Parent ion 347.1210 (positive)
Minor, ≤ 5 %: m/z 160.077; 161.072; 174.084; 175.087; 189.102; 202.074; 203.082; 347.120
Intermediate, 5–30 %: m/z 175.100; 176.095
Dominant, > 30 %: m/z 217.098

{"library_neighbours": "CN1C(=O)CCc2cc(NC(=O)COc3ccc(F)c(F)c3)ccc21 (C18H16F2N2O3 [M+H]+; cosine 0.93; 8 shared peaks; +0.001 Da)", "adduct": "[M+H]+", "formula": "C18H16F2N2O3", "fragments": "203.082 C11H11N2O2+, 175.100 C11H13NO+, 175.087 C10H11N2O+", "groups": "amide; lactam; benzene ring; aryl fluoride", "smiles": "c1c(F)ccc(OCC(=O)Nc2ccc3c(c2)CCC(=O)N3C)c1F", "instrument": "Bruker timsTOF Pro 2", "collision_energy": "40 eV", "ccs": "188.4"}
